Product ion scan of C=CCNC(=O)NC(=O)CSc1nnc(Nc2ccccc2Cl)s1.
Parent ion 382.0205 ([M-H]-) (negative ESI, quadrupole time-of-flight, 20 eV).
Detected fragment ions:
data = [
    (130.0077, 0.119),
    (151.0072, 0.506),
    (240.9547, 0.308),
    (264.9954, 0.087),
    (281.9572, 1.000, "C10H5ClN3OS2-"),
    (298.9846, 0.267, "C10H8ClN4OS2-"),
    (382.0178, 0.030, "C14H13ClN5O2S2-")
]
